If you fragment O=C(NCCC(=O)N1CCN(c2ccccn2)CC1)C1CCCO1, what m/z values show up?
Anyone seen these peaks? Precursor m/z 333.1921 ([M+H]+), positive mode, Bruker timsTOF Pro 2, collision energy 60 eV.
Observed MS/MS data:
strong (>30%): 71.0494 [C4H7O+] 109.0767 [C6H9N2+] 121.0766 [C7H9N2+]
medium (5-30%): 68.0497 [C4H6N+] 72.0446 [C3H6NO+] 78.0340 [C5H4N+] 94.0648 [C6H8N+] 95.0610 [C5H7N2+] 96.0567 108.0559 147.0927 [C9H11N2+] 164.1192 [C9H14N3+]
